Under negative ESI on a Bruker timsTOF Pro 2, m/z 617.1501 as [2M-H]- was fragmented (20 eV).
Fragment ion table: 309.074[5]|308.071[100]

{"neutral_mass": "309.0783", "formula": "C13H15N3O4S"}
